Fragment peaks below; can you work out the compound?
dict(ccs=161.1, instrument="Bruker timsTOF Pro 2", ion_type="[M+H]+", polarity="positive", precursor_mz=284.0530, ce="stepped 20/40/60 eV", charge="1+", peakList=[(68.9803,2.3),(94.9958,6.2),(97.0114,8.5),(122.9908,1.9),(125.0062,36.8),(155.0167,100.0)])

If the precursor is [M+H]+, then M = 284.0530 - 1.0073 = 283.0457 Da.
Formula: C11H13N3O2S2, +2.8 ppm, RDBE 7 (one of 46 candidates at 10 ppm).
Peak-by-peak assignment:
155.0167 C7H7O2S+, loss of C4H7N3S
125.0062 C6H5OS+, loss of C5H9N3OS
97.0114 C5H5S+, loss of C6H9N3O2S
94.9958 C5H3S+, loss of C6H11N3O2S
Solution: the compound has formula C11H13N3O2S2 and SMILES CCc1nnc(SCc2cc(C(=O)OC)cs2)[nH]1.
